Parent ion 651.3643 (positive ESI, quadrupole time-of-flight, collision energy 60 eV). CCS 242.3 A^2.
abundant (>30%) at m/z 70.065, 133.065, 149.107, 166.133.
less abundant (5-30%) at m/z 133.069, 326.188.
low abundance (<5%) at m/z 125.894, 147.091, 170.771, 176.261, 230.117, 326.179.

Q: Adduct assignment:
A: [2M+H]+
Q: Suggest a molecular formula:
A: C19H23N3O2
Q: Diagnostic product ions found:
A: 70.065 = pyrrolinium (proline/pyrrolidine immonium)
Q: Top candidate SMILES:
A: Cc1n[nH]c(C)c1C1CCCN1C(=O)Cc1ccc2c(c1)CCO2
